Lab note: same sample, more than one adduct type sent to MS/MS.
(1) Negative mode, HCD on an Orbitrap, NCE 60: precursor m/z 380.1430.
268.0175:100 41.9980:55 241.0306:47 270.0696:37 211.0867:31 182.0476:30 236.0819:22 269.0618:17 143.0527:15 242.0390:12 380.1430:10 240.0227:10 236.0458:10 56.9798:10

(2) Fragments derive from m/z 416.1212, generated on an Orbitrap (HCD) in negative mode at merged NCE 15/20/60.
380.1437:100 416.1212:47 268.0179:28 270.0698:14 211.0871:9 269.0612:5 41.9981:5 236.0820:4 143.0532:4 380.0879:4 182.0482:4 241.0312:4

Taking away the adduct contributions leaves 381.1503 from 380.1430 as [M-H]-; 381.1518 from 416.1212 as [M+Cl]-.
Question: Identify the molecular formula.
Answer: C21H23N3O2S
Question: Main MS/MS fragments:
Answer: from the [M+Cl]- precursor, 380.1437 C21H22N3O2S-; 268.0179 C13H6N3O2S-; 236.0820 C14H10N3O-; 211.0871 C13H11N2O-; 41.9981 CNO-
Question: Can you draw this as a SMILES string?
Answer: c1c(NC(=O)C2CCCCC2)ccc2c1Sc1ncccc1C(=O)N2CC
Question: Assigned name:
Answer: N-(6-ETHYL-5-OXO-5,6-DIHYDROPYRIDO[2,3-B][1,5]BENZOTHIAZEPIN-9-YL)CYCLOHEXANECARBOXAMIDE
